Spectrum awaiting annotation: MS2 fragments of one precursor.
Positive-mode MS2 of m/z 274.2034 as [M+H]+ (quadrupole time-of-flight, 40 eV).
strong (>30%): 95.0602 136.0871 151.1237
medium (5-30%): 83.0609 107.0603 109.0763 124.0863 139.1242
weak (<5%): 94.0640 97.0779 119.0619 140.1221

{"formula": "C15H23N5", "smiles": "c1(C)nn(CCCC)cc1CNc1nc(C)cc(C)n1", "name": "N-[(1-butyl-3-methyl-1H-pyrazol-4-yl)methyl]-4,6-dimethylpyrimidin-2-amine"}
